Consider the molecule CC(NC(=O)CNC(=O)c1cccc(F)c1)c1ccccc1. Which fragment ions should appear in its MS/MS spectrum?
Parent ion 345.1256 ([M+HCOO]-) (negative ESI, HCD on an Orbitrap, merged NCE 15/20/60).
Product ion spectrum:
up to 5%: 75.0235 [C6H3-], 134.0406 [C8H5FN-] | 5 to 30%: 41.9981 [CNO-], 44.9977, 95.0297 [C6H4F-] | over 30%: 299.1200 [C17H16FN2O2-]
